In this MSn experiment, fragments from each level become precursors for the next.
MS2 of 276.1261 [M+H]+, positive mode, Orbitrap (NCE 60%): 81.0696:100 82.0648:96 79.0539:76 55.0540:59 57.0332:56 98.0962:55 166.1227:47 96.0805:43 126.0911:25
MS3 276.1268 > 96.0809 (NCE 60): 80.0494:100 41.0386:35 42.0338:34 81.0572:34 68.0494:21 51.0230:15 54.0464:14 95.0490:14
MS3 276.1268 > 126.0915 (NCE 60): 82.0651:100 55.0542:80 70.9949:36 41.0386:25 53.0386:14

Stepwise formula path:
C12H22NO4S+ -(C6H12O4S)-> C6H10N+
C12H22NO4S+ -(C5H10O3S)-> C7H12NO+
formula	C12H21NO4S
smiles	CC1(C(=O)N2CCC(CS(C)(=O)=O)CC2)COC1
